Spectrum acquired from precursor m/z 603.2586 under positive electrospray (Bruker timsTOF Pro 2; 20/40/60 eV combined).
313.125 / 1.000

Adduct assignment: [2M+Na]+. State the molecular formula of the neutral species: C12H17F3N4O.
